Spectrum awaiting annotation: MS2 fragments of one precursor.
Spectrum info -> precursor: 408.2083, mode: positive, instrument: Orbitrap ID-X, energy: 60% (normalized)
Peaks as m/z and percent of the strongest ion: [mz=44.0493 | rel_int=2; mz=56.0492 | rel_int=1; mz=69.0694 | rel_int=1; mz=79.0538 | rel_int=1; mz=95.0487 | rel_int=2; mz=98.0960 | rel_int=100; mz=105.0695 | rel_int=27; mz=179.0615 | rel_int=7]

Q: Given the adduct [M+H]+, what is the neutral mass? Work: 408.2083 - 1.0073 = 407.2010 Da.
A 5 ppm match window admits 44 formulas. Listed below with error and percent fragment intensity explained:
C24H26FN3O2 +0.3 ppm, 100%
C25H30NO2P -1.0 ppm, 100%
C14H24F3N9O2 +1.3 ppm, 100%
C26H30ClNO -1.4 ppm, 100%
Fragment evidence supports C24H26FN3O2 and C25H30NO2P equally; accepted formula C24H26FN3O2 at +0.3 ppm with RDBE 13.
Candidate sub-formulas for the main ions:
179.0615 C9H8FN2O+, loss of C15H19NO
105.0695 C8H9+, loss of C16H18FN3O2
98.0960 C6H12N+, loss of C18H15FN2O2
Best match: Cc1cccc(CC(=O)N2CCC(Cn3c(C)nc4cc(F)ccc4c3=O)CC2)c1 [C24H26FN3O2]
